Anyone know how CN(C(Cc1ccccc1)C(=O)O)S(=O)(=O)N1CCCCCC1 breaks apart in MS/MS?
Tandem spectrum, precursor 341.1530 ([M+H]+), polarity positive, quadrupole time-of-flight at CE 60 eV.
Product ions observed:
m/z (Th):
119.0732; 134.0970; 91.0545; 118.0651; 105.0698; 98.0967; 103.0542; 79.0542; 93.0700; 70.0651; 132.0806; 77.0386
INTENSITY:
100; 77; 29; 28; 19; 11; 8; 6; 6; 5; 5; 4
Collision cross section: 171.7
